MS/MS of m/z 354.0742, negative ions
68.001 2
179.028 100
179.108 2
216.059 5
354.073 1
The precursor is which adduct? [M-H]-. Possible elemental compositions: C18H17N3OS2 (+0.5 ppm), C17H19ClFNO2S (+1.6 ppm), C18H11F6N (+5.4 ppm), C10H10FN9O5 (+7.3 ppm), C15H18ClF4NS (+8.5 ppm); 111 CHNOPSFCl formulas within 10 ppm. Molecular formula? C18H17N3OS2. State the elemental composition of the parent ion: C18H16N3OS2-. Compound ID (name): N-[5-(1-phenylcyclopropyl)-1,3,4-thiadiazol-2-yl]-2-(thiophen-3-yl)propanamide. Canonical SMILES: CC(C(=O)Nc1nnc(C2(c3ccccc3)CC2)s1)c1ccsc1. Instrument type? Bruker timsTOF Pro 2. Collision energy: 40 eV. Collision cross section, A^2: 193.1.
